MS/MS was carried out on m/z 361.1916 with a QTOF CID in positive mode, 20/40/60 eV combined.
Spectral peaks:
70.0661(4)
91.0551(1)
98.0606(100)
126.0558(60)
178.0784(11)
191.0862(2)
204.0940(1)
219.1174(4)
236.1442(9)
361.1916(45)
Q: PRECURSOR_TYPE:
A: [M+H]+
Q: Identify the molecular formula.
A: C23H24N2O2
Q: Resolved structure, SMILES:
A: c1cccc2c1C1c3ccccc3C2CC1CNC(=O)CN1CCCC1=O
